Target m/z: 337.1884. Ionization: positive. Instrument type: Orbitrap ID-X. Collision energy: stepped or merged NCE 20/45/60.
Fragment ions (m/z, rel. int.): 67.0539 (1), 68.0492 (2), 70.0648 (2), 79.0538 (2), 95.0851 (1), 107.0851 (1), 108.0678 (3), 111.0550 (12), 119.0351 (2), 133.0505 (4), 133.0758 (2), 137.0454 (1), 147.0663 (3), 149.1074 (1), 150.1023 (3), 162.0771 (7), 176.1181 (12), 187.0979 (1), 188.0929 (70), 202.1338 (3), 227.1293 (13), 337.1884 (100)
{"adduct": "[M+H]+", "formula": "C17H20N8", "smiles": "c1(N2CCN(c3cc(C)nc(C4CC4)n3)CC2)ncnc2[nH]ncc12"}
